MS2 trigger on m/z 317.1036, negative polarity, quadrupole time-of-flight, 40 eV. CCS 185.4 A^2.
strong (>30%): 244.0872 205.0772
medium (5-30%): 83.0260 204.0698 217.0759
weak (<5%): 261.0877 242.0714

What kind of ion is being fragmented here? [M-H]-
Which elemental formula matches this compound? C18H14N4O2
Assigned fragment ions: 244.0872 C16H10N3-, 217.0759 C15H9N2-, 205.0772 C14H9N2-, 204.0698 C14H8N2-, 83.0260 C3H3N2O-
Deduced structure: n1cccc(-c2cc(C(=O)N3CNC(=O)C3)c3ccccc3n2)c1
